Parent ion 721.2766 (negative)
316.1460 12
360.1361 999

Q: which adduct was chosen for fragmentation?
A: [2M-H]-
Q: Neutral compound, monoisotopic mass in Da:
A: 361.1426
Q: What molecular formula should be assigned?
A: C21H19N3O3
Q: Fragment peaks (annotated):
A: 360.1361 C21H18N3O3-
Q: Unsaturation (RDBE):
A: 14
Q: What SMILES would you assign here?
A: c1ccc2c(c1)CC(C(=O)O)N(C(=O)c1cnn(Cc3ccccc3)c1)C2
Q: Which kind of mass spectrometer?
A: Bruker timsTOF Pro 2
Q: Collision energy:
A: 20 eV
Q: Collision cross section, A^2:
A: 271.1
